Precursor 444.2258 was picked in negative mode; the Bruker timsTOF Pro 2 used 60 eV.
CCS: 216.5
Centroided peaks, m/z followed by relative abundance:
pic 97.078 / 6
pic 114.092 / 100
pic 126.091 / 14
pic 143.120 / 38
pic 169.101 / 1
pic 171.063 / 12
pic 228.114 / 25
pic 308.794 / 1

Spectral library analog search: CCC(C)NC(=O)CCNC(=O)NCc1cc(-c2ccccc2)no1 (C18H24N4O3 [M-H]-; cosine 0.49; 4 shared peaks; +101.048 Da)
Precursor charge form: [M+HCOO]-
neutral_monoisotopic_mass: 399.2270
Which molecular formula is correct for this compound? C21H29N5O3
The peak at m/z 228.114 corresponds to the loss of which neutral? C9H16N2O4
IHD? 10
Any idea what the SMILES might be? CCC(C)NC(=O)CCNC(=O)N1CCC(c2nc(-c3ccccc3)no2)CC1
